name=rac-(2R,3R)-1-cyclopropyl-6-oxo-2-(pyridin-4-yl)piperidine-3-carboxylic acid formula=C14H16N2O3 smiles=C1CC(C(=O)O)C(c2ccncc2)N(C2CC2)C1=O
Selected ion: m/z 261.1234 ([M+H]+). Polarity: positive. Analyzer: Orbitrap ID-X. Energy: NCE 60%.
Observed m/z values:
tall (>30%): m/z 80.049 [C5H6N+], 160.076 [C10H10NO+]
medium (5-30%): m/z 82.028 [C4H4NO+], 91.054, 93.057 [C6H7N+], 96.044 [C5H6NO+], 106.065 [C7H8N+], 117.057 [C8H7N+], 118.065 [C8H8N+], 130.065 [C9H8N+], 132.081 [C9H10N+], 175.087 [C10H11N2O+]
